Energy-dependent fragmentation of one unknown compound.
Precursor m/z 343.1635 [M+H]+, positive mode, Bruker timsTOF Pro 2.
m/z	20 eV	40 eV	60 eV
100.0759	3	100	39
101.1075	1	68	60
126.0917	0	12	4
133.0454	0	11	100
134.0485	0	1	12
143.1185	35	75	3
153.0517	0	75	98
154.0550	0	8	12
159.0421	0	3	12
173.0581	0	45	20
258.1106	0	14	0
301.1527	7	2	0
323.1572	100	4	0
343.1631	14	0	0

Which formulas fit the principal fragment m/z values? 323.1572 C17H21F2N2O2+, 258.1106 C13H15F3NO+, 173.0581 C9H8F3+, 159.0421 C8H6F3+, 143.1185 C7H15N2O+, 126.0917 C7H12NO+, 101.1075 C5H13N2+, 100.0759 C5H10NO+. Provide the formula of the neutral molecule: C17H21F3N2O2. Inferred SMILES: CC(=O)N1CCCN(C(=O)CCc2ccc(C(F)(F)F)cc2)CC1.
